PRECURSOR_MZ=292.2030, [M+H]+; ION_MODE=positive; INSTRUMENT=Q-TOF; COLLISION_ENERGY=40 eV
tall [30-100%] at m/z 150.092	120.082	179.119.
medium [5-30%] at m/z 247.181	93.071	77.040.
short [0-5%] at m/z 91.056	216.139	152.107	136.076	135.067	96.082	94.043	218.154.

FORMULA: C16H25N3O2
SMILES: C(N)(=O)CN(Cc1ncc(C)c(OC)c1C)C1CCCC1
